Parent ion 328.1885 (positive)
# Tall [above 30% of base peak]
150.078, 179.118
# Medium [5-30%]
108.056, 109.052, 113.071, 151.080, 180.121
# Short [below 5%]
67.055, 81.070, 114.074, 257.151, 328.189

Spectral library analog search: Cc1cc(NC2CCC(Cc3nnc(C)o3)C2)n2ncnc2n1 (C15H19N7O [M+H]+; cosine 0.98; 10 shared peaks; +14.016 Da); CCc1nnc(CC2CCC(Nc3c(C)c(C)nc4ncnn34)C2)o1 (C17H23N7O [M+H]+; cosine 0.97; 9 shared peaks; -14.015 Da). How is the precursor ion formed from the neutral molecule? [M+H]+. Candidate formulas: C16H21N7O (+1.4 ppm), C12H26FN3O6 (+2.0 ppm), C10H23F2N7O3 (-5.6 ppm), C20H25NO3 (-6.8 ppm), C16H26FN3OS (+9.7 ppm); 31 CHNOPSFCl formulas within 10 ppm. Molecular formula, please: C16H21N7O. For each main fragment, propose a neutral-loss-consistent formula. 179.118 C10H15N2O+; 150.078 C6H8N5+; 113.071 C5H9N2O+; 67.055 C5H7+. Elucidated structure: CCc1nnc(CC2CCC(Nc3cc(C)nc4ncnn34)C2)o1. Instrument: Bruker timsTOF Pro 2. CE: 40 eV. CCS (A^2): 179.3.
